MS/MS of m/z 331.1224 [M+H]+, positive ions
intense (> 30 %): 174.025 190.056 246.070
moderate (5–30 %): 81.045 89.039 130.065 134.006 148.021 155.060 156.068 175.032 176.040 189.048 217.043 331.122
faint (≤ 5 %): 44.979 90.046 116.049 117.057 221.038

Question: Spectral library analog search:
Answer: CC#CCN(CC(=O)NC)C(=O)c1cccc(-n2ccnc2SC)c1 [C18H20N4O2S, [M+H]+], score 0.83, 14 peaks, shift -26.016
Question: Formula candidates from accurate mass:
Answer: C16H18N4O2S (+0.2 ppm), C10H24Cl2N6S (-2.7 ppm), C13H25ClFO4P (-3.6 ppm); 33 CHNOPSFCl formulas within 5 ppm
Question: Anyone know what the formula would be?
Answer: C16H18N4O2S
Question: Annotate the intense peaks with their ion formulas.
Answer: 246.070 C12H12N3OS+; 190.056 C10H10N2S+; 174.025 C9H6N2S+
Question: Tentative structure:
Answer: C=CCNC(=O)CNC(=O)c1cccc(-n2ccnc2SC)c1
Question: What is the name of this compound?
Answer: 2-({3-[2-(methylsulfanyl)-1H-imidazol-1-yl]phenyl}formamido)-N-(prop-2-en-1-yl)acetamide
Question: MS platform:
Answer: Orbitrap ID-X, MSn scans merged into one pseudo-MS2
Question: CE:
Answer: stepped or merged NCE 20/30/40/60
